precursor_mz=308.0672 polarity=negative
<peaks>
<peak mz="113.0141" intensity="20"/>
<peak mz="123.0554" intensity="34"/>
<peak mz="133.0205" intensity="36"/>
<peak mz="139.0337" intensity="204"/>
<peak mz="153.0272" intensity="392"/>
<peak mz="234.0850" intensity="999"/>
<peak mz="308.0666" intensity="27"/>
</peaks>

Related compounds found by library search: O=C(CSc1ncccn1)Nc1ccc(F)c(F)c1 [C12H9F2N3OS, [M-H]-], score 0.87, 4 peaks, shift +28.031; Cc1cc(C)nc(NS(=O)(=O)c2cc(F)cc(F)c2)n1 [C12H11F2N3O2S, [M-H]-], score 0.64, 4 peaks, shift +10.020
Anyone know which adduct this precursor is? [M-H]-
Neutral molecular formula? C14H13F2N3OS
What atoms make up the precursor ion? C14H12F2N3OS-
Canonical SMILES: Cc1cc(C)nc(SCC(=O)Nc2ccc(F)c(F)c2)n1
Instrument: Bruker timsTOF Pro 2
Which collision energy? stepped 20/40/60 eV
Collision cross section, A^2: 175.0
